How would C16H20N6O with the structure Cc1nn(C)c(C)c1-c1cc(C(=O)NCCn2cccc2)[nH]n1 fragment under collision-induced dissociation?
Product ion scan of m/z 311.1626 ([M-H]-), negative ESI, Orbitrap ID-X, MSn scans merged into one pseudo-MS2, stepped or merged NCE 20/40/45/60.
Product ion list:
| m/z | rel. int. | ion |
|---|---|---|
| 311.163 | 100 | C16H19N6O- |
| 244.120 | 56 | C12H14N5O- |
| 160.075 | 43 | C8H8N4- |
| 175.099 | 42 | C9H11N4- |
| 66.034 | 24 | C4H4N- |
| 40.019 | 11 | C2H2N- |
| 200.094 | 7 | C10H10N5- |
